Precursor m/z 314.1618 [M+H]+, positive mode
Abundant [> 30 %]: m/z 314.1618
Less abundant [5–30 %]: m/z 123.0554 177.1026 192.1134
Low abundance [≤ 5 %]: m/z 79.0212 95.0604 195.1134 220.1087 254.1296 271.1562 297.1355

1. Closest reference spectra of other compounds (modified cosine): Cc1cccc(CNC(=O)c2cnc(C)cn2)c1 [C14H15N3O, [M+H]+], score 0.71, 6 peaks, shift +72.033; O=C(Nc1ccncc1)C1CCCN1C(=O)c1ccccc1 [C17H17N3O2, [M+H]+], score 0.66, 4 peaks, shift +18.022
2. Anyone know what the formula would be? C16H19N5O2
3. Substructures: amide; pyridine; morpholine
4. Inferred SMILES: Cc1cc(C(=O)NCc2cccc(N3CCOCC3)n2)cnn1
5. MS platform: Orbitrap ID-X
6. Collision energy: 20% (normalized)
